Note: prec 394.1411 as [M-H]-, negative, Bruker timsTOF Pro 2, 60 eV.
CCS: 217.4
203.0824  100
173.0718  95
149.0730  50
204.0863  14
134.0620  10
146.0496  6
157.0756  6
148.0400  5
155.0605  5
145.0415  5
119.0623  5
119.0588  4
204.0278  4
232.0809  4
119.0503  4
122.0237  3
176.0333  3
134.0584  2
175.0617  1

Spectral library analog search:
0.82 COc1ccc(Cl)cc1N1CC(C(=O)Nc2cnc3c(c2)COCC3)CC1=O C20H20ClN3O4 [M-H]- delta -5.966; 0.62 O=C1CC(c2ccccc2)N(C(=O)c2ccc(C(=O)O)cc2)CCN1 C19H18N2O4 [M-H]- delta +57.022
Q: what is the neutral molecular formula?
C21H21N3O5
Assigned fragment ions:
203.0824 C11H11N2O2-, 173.0718 C10H9N2O-, 149.0730 C8H9N2O-
IHD?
13
Substructure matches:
amide; lactam; benzene ring; pyridine
Molecular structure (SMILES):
O=C(Nc1cnc2c(c1)COCC2)C1CC(=O)N(c2ccc3c(c2)OCCO3)C1
